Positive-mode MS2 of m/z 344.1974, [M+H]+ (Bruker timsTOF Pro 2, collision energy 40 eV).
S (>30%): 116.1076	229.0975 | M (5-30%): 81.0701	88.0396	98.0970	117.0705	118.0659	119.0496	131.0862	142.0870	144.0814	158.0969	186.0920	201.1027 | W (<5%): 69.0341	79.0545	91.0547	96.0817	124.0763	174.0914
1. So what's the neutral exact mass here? 343.1896
2. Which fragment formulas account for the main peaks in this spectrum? 229.0975 C13H13N2O2+; 186.0920 C12H12NO+; 116.1076 C6H14NO+
3. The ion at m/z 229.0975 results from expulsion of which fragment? C6H13NO
4. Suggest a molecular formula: C19H25N3O3
5. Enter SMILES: Cc1ccc(-c2nc(CCNC(=O)N3CCCC(CO)C3)co2)cc1
